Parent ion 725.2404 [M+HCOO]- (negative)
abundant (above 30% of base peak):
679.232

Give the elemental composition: C44H32N4O4. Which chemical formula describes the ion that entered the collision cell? C45H33N4O6-. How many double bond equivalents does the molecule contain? 31. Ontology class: Chlorins. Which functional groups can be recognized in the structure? phenol, benzene ring. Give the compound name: Temoporfin. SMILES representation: Oc1cccc(-c2c3nc(c(-c4cccc(O)c4)c4ccc([nH]4)c(-c4cccc(O)c4)c4nc(c(-c5cccc(O)c5)c5ccc2[nH]5)CC4)C=C3)c1. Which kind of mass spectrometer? Orbitrap ID-X. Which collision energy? NCE 20%.
